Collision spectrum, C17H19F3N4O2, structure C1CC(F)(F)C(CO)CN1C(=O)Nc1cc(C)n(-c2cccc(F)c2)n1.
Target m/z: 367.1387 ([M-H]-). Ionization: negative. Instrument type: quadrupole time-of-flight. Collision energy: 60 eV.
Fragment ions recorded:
mz = 78.0333 height = 2;
mz = 80.0506 height = 6;
mz = 90.0345 height = 2;
mz = 92.0502 height = 9;
mz = 95.0303 height = 4;
mz = 95.0479 height = 6;
mz = 100.0564 height = 12;
mz = 106.0289 height = 15;
mz = 108.0459 height = 7;
mz = 110.0410 height = 45;
mz = 122.0351 height = 100;
mz = 130.0651 height = 3;
mz = 134.0401 height = 2;
mz = 135.0358 height = 16;
mz = 150.0466 height = 7;
mz = 159.0359 height = 9;
mz = 173.0529 height = 4;
mz = 190.0778 height = 24;
mz = 196.0501 height = 4;
mz = 216.0574 height = 38
Ion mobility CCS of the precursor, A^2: 188.1
